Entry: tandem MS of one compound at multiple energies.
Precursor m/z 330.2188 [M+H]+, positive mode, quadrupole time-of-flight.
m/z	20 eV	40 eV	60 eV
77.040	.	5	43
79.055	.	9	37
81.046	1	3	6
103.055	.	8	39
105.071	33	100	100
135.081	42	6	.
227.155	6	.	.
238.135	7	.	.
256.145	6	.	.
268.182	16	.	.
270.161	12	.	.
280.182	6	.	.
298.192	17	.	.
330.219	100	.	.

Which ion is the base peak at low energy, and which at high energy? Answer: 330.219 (C19H28N3O2+) and 105.071 (C8H9+), respectively.
Question: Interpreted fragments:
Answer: 298.192 C18H24N3O+, 270.161 C16H20N3O+, 268.182 C17H22N3+, 135.081 C9H11O+, 105.071 C8H9+, 103.055 C8H7+, 79.055 C6H7+, 77.040 C6H5+
Question: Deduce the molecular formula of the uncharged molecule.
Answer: C19H27N3O2
Question: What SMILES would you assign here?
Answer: COCc1cccc(CNC2CCOC2c2ccnn2C(C)C)c1
